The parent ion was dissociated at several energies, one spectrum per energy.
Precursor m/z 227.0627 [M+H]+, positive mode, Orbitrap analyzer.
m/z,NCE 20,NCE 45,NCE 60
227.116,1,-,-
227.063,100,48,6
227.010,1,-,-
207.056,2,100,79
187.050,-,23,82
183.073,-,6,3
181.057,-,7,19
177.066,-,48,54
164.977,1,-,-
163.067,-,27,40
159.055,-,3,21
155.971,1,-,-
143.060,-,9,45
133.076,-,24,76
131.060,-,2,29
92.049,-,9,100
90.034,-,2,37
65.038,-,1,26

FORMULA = C10H8F2N2O2
SMILES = c1(C(F)F)nc2cc(C(=O)O)ccc2n1C
